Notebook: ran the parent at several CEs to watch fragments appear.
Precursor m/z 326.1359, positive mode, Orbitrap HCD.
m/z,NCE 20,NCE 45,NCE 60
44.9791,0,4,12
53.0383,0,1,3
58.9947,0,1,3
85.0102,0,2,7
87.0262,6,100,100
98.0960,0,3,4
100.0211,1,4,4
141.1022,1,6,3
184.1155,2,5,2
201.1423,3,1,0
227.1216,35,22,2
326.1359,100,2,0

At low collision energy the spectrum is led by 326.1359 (C15H24N3OS2+); at high energy, 87.0262 (C4H7S+) takes over.
1. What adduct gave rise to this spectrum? [M+H]+
2. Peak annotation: 227.1216 C11H19N2OS+, 87.0262 C4H7S+, 44.9791 CHS+
3. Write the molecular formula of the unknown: C15H23N3OS2
4. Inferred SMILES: O=C(NCC1CCN(C2CCSC2)CC1)Nc1cccs1
